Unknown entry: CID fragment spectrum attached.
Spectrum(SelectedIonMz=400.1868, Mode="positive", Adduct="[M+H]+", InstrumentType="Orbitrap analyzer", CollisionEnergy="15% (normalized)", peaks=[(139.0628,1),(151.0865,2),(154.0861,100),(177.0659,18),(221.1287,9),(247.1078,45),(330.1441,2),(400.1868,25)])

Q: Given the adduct [M+H]+, what is the neutral mass? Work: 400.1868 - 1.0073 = 399.1795 Da.
Of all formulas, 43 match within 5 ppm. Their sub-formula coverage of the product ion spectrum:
C21H25N3O5 +0.3 ppm, 100%
C19H27F2N3O2S +0.8 ppm, 100%
C16H26ClN7O3 +2.4 ppm, 100%
C15H26N7O4P +2.8 ppm, 100%
C14H22FN9O4 +4.1 ppm, 100%
Coverage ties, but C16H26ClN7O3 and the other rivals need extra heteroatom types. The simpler C21H25N3O5 is right (+0.3 ppm; RDBE 11).
Observed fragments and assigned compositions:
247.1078 C13H15N2O3+, loss of C8H11NO2
221.1287 C12H17N2O2+, loss of C9H9NO3
177.0659 C9H9N2O2+, loss of C12H17NO3
154.0861 C8H12NO2+, loss of C13H14N2O3
Fragment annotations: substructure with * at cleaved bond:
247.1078 *C(=O)Nc1ccc2c(c1)N(C)C(=O)C(C)(C)CO2
221.1287 *Nc1ccc2c(c1)N(C)C(=O)C(C)(C)CO2
154.0861 *Nc1cccc(OC)c1OC
Pretty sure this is C1(C)(C)COc2ccc(NC(=O)Nc3cccc(OC)c3OC)cc2N(C)C1=O - formula checks out as C21H25N3O5.
